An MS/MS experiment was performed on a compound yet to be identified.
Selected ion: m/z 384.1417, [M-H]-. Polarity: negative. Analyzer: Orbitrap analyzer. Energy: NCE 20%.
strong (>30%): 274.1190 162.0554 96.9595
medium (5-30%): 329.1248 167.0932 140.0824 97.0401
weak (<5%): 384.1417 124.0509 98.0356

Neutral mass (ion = [M-H]-): 384.1417 + 1.0073 = 385.1490 Da.
A 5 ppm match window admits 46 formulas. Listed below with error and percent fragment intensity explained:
C13H23F3N5O3P -0.2 ppm, 87%
C14H23ClF3N5O2 -0.7 ppm, 87%
C12H19F4N7O3 +1.1 ppm, 87%
C17H19N7O4 -2.3 ppm, 87%
C11H24ClN7O6 +3.4 ppm, 87%
Equal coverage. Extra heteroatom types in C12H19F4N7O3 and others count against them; C17H19N7O4 stands (-2.3 ppm, RDBE 12).
Diagnostic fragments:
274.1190 C14H16N3O3-, loss of C3H2N4O
167.0932 C7H11N4O-, loss of C10H7N3O3
162.0554 C9H8NO2-, loss of C8H10N6O2
Fragmentation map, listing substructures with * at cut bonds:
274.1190 *N1CCN(C(=O)Cc2nc(-c3ccco3)oc2C)CC1
162.0554 *Cc1nc(-c2ccco2)oc1C
Spectrum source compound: Cc1oc(-c2ccco2)nc1CC(=O)N1CCN(C(=O)Cn2cnnn2)CC1, C17H19N7O4.
